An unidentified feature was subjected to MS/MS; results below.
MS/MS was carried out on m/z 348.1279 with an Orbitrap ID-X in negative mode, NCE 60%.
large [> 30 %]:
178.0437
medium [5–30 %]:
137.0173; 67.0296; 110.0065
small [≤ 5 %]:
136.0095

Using [M-H]-, the arithmetic 348.1279 + 1.0073 gives 349.1352 Da for M.
Candidates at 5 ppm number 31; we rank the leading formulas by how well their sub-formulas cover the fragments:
C11H23N7O2S2 -0.8 ppm, 100%
C19H19N5S -2.7 ppm, 100%
C13H24ClN5O2S +3.6 ppm, 100%
C12H24N5O3PS +4.1 ppm, 100%
C8H19ClF3N9O -0.4 ppm, 95%
Coverage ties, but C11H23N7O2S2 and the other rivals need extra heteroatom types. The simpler C19H19N5S is right (-2.7 ppm; RDBE 13).
Fragment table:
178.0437 C8H8N3S-, loss of C11H10N2
67.0296 C3H3N2-, loss of C16H15N3S
Suggested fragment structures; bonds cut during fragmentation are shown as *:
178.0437 *Nc1nc(C)nc2scc(C)c12
67.0296 *n1ccnc1
Annotation: Cc1nc(NCc2ccccc2Cn2ccnc2)c2c(C)csc2n1, C19H19N5S
